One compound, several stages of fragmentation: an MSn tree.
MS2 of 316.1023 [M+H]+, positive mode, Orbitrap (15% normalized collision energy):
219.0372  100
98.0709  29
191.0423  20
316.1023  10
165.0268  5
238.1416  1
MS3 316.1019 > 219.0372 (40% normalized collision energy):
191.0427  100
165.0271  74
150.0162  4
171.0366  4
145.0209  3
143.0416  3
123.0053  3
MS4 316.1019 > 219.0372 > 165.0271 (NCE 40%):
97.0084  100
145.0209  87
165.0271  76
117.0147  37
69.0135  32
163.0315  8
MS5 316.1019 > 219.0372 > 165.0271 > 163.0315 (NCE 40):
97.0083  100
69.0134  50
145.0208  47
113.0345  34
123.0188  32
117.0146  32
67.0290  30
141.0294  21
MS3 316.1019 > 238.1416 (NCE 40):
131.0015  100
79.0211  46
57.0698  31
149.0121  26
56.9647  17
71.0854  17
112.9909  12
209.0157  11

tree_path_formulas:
C12H13F3N5O2+ -(C4H7N3)-> C8H6F3N2O2+ -(C3H2O)-> C5H4F3N2O+
Give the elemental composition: C12H12F3N5O2. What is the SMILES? CC(C(=O)Nc1cnn(C)c1)n1nc(C(F)(F)F)ccc1=O.
